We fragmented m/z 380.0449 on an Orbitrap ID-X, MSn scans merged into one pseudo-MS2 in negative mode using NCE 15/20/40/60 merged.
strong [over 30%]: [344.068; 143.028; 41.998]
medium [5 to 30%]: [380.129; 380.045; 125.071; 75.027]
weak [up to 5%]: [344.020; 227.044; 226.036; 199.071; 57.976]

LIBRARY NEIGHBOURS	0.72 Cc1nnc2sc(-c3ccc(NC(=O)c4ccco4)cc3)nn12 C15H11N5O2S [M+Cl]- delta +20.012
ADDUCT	[M+Cl]-
NEUTRAL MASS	345.0759
FORMULA	C14H14F3N3O2S
FRAGMENTS	344.068 C14H13F3N3O2S-, 143.028 C5H7N2OS-, 75.027 C3H7S-, 41.998 CNO-
SMILES	CCCSc1nnc(CNC(=O)c2cccc(C(F)(F)F)c2)o1
